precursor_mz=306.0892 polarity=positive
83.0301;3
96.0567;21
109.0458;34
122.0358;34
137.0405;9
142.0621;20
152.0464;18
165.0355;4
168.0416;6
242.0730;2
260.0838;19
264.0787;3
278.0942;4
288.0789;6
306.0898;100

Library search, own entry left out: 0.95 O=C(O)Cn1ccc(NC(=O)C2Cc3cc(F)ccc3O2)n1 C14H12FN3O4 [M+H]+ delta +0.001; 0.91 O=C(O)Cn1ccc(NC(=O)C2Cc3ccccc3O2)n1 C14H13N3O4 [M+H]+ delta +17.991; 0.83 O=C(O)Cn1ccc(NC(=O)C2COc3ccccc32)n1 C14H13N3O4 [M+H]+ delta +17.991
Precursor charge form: [M+H]+
Molecular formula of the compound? C14H12FN3O4
Diagnostic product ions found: 109.0458 = fluorobenzyl
Substructures: carboxylic acid, amide, benzene ring, pyrazole, aryl fluoride
Structure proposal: O=C(O)Cn1ccc(NC(=O)C2Cc3cccc(F)c3O2)n1
MS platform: Bruker timsTOF Pro 2
CE: 20/40/60 eV combined
Collision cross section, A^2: 170.9
